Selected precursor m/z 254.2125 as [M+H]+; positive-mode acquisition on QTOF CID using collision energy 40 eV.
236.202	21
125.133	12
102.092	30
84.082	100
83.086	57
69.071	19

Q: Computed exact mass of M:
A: 253.2042
Q: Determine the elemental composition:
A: C15H27NO2
Q: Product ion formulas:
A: 236.202 C15H26NO+; 102.092 C5H12NO+; 84.082 C5H10N+; 83.086 C6H11+; 69.071 C5H9+
Q: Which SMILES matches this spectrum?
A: CC1CC(C(=O)N2CCCC(O)C2)CC(C)(C)C1
